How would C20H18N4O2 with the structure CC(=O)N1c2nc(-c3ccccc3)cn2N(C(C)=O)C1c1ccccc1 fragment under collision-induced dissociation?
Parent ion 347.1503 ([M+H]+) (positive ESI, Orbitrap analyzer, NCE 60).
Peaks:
Peak | mass | intensity | assignment
1 | 103.054 | 0.067 | 
2 | 106.065 | 0.045 | C7H8N+
3 | 116.049 | 0.020 | C8H6N+
4 | 117.057 | 0.046 | C8H7N+
5 | 118.065 | 0.022 | C8H8N+
6 | 143.060 | 0.024 | C9H7N2+
7 | 158.071 | 0.068 | C9H8N3+
8 | 159.079 | 1.000 | C9H9N3+
